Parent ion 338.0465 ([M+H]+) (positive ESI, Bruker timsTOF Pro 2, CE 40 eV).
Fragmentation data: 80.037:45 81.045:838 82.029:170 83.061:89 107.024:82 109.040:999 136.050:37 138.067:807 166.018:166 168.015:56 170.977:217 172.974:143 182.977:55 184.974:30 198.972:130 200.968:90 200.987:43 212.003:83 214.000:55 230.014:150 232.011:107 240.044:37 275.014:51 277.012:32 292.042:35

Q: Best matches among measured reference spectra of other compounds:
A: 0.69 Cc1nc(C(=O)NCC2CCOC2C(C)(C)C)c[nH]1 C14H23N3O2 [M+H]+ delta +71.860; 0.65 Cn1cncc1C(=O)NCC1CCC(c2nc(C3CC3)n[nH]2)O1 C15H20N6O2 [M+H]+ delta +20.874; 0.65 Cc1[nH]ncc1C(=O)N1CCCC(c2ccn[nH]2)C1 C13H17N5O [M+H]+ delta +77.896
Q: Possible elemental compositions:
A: C15H13Cl2N3O2 (+2.2 ppm), C8H15ClF3N5S2 (-5.1 ppm), C20H13Cl2N (-9.7 ppm); 105 CHNOPSFCl formulas within 10 ppm
Q: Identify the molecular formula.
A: C15H13Cl2N3O2
Q: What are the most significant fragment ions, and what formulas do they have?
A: 170.977 C8H5Cl2+, 138.067 C6H8N3O+, 109.040 C5H5N2O+, 82.029 C4H4NO+, 81.045 C4H5N2+
Q: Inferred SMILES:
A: CN(C(=O)c1ccnnc1)C1c2cc(Cl)cc(Cl)c2CC1O
